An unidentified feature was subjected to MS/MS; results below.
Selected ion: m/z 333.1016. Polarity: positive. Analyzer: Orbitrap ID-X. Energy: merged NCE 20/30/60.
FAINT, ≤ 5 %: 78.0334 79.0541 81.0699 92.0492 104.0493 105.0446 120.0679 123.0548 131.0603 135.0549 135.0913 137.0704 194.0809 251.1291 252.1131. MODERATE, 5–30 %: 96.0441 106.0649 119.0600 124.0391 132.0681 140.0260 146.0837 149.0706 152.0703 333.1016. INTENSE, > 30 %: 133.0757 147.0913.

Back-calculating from [M+H]+, 333.1016 - 1.0073 yields a neutral mass of 332.0943 Da.
Of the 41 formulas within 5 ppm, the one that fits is C15H16N4O3S (0.0 ppm, RDBE 10).
Fragment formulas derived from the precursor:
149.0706 C8H9N2O+, loss of C7H8N2O2S
147.0913 C9H11N2+, loss of C6H6N2O3S
146.0837 C9H10N2+, loss of C6H7N2O3S
135.0549 C7H7N2O+, loss of C8H10N2O2S
133.0757 C8H9N2+, loss of C7H8N2O3S
132.0681 C8H8N2+, loss of C7H9N2O3S
119.0600 C7H7N2+, loss of C8H10N2O3S
106.0649 C7H8N+, loss of C8H9N3O3S
105.0446 C6H5N2+, loss of C9H12N2O3S
Everything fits CN1c2ccccc2N(CCNC(=O)c2ccccn2)S1(=O)=O, a C15H16N4O3S molecule.
